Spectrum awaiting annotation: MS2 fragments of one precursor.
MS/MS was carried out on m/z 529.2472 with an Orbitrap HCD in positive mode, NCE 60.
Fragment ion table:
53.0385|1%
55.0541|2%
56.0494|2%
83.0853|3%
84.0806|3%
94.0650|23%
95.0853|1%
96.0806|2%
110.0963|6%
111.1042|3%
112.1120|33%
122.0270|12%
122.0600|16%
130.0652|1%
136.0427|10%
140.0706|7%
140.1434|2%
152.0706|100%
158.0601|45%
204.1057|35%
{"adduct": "[M+H]+", "formula": "C27H36N4O5S", "smiles": "n1(C(C)C2CCN(S(=O)(=O)CC)CC2)c(C)c(C(=O)NCc2c(OC)cc(C)[nH]c2=O)c2ccccc21"}
